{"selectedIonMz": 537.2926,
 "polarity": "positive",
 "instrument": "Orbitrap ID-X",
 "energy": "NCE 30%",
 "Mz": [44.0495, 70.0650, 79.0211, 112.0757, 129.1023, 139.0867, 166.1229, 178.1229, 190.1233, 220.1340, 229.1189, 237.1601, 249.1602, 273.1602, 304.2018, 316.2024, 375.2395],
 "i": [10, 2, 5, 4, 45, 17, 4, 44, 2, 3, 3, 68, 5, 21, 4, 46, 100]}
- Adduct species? [M+H]+
- Proposed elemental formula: C26H40N4O8
- Candidate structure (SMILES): Cc1cc(OCCCNCCC(N)=O)ccc1Cc1c(OC2OC(CO)C(O)C(O)C2O)n[nH]c1C(C)C
